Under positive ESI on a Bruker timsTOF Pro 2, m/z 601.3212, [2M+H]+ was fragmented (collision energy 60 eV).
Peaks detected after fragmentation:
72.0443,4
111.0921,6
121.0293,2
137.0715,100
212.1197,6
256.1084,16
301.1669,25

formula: C16H20N4O2
smiles: Cc1nn(C)c(C)c1C(=O)Nc1ccc(C(=O)N(C)C)cc1
